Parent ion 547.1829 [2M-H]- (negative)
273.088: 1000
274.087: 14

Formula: C14H14N2O4. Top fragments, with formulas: 273.088 C14H13N2O4-. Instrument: Bruker timsTOF Pro 2. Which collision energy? 20 eV. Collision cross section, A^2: 283.1.
